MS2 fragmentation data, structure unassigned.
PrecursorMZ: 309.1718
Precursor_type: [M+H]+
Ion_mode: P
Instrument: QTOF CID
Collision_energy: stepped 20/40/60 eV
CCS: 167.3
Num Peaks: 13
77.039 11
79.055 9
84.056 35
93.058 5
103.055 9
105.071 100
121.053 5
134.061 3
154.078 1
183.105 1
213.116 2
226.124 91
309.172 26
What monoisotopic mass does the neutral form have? 308.1637
Ion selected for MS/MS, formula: C18H21N4O+
Exercise: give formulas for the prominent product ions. 226.124 C15H16NO+; 105.071 C8H9+; 84.056 C3H6N3+
What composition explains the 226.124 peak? C15H16NO+
Loss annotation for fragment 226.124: C3H5N3
Any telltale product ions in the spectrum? 77.039 = phenyl
Candidate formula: C18H20N4O
Determine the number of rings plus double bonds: 11
Groups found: aniline nitrogen; benzene ring
Please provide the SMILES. Cc1cccc(COc2cccc(NCc3ncnn3C)c2)c1
